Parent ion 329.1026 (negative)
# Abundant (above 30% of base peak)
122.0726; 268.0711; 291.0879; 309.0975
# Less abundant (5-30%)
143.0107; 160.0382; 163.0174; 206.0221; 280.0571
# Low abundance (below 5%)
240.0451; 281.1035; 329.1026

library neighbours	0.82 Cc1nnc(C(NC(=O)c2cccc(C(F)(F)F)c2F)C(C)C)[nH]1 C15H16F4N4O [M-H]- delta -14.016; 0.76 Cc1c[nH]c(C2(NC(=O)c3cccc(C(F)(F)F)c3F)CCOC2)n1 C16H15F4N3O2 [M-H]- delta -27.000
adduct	[M-H]-
formula	C14H14F4N4O
fragments	309.0975 C14H12F3N4O-; 280.0571 C12H7F3N4O-; 268.0711 C12H9F3N3O-; 163.0174 C7H3F4-; 160.0382 C7H5F3N-; 143.0107 C7H2F3-; 122.0726 C6H8N3-
smiles	CCC(NC(=O)c1cccc(C(F)(F)F)c1F)c1nc(C)n[nH]1
instrument	Bruker timsTOF Pro 2
collision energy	20/40/60 eV combined
ccs	174.6
